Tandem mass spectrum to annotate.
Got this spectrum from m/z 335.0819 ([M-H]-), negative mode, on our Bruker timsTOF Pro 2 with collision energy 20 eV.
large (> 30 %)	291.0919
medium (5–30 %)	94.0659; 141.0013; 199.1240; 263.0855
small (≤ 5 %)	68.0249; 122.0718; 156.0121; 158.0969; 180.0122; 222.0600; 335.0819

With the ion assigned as [M-H]-, the free molecule has mass 335.0819 + 1.0073 = 336.0892.
Of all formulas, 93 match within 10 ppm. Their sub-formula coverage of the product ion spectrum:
C14H16N4O4S -0.1 ppm, 100%
C12H18FN2O6P +1.6 ppm, 100%
C9H19F2N2O7P -1.8 ppm, 100%
Equal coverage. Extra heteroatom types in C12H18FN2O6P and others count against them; C14H16N4O4S stands (-0.1 ppm, RDBE 9).
Interpreting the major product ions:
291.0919 C13H15N4O2S-, loss of carbon dioxide (CO2)
156.0121 C6H6NO2S-, loss of C8H9N3O2
141.0013 C6H5O2S-, loss of C8H10N4O2
Proposed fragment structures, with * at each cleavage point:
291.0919 *c1ccccc1S(=O)(=O)N1CCCC(n2ccnn2)C1
141.0013 *c1ccccc1S(*)(=O)=O
Formula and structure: C14H16N4O4S; O=C(O)c1ccccc1S(=O)(=O)N1CCCC(n2ccnn2)C1
